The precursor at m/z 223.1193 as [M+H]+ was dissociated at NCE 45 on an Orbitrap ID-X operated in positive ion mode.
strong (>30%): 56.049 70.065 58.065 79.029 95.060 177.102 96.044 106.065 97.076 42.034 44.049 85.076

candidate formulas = C10H14N4O2 (+1.6 ppm), C7H15FN4O3 (-3.6 ppm), C10H22OS2 (+3.7 ppm)
formula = C10H14N4O2
precursor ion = C10H15N4O2+
fragments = 97.076 C5H9N2+; 85.076 C4H9N2+; 79.029 C4H3N2+; 70.065 C4H8N+; 58.065 C3H8N+; 56.049 C3H6N+; 44.049 C2H6N+; 42.034 C2H4N+
groups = carboxylic acid, tertiary amine, piperazine
smiles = CN1CCN(c2ccc(C(=O)O)nn2)CC1
